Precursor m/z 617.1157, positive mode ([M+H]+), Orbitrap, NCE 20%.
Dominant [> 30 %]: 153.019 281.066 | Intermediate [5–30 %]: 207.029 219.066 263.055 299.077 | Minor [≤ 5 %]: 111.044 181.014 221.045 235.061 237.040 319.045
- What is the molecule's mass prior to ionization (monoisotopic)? 616.1064
- Parent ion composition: C28H25O16+
- Fragment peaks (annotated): 299.077 C13H15O8+; 281.066 C13H13O7+; 263.055 C13H11O6+; 221.045 C11H9O5+; 219.066 C12H11O4+; 207.029 C10H7O5+; 153.019 C7H5O4+; 111.044 C6H7O2+
- Fragment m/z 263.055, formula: C13H11O6+
- Anyone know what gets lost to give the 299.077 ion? C15H10O8
- What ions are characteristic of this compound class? 153.019 = flavonoid A-ring RDA ion (1,3A+)
- Give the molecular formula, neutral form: C28H24O16
- Anyone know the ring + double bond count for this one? 17
- Likely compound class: Flavonoids / Flavonoid glycosides
- NP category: Shikimates and Phenylpropanoids > Flavonoids
- What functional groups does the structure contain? ester, phenol, alcohol, glycoside, benzene ring
- Tentative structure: CC1OC(Oc2c(-c3cc(O)c(O)c(O)c3)oc3cc(O)cc(O)c3c2=O)C(OC(=O)c2cc(O)c(O)c(O)c2)C(O)C1O
- Name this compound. Gallomyricitrin
